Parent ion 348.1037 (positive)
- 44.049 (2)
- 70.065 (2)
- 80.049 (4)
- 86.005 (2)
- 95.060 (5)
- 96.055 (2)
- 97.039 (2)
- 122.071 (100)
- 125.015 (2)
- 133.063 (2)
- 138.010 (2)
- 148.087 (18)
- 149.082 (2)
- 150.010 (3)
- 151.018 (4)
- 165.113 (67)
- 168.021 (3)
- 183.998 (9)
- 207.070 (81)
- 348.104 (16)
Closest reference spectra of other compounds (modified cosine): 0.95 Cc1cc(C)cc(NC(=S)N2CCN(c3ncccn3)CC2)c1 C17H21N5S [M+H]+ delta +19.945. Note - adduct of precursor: [M+H]+. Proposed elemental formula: C16H18ClN5S. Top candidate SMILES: Cc1cc(Cl)ccc1NC(=S)N1CCN(c2ncccn2)CC1. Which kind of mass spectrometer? Orbitrap ID-X. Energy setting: stepped or merged NCE 15/20/60.
